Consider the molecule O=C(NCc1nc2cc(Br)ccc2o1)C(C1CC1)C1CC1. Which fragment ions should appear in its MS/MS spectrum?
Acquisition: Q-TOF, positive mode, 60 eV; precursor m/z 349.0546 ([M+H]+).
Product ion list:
strong (>30%): 67.0547 [C5H7+] 95.0860 [C7H11+] 103.0421 [C7H5N+] 181.9606 [C7H5BrN+] 209.9551 [C8H5BrNO+]
medium (5-30%): 65.0391 [C5H5+] 76.0314 [C6H4+] 77.0390 [C6H5+] 79.0550 [C6H7+] 80.0627 [C6H8+] 91.0547 [C7H7+] 93.0704 [C7H9+] 100.0188 [C7H2N+] 102.0344 [C7H4N+] 154.9493 179.9448 [C7H3BrN+] 197.9555 [C7H5BrNO+] 207.9509
weak (<5%): 131.0371 [C8H5NO+]
